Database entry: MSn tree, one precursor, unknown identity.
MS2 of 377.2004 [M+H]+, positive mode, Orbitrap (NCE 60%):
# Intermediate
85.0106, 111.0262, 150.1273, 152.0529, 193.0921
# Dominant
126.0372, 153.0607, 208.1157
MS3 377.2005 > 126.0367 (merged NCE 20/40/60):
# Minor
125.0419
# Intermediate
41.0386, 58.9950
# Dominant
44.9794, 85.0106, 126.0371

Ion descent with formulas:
C19H29N4O2S+ -(C13H21N3O2)-> C6H8NS+
Q: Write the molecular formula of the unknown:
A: C19H28N4O2S
Q: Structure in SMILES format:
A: CC1(C)Cc2nc(Cn3cc(C4(O)CCOCC4)nn3)sc2C(C)(C)C1
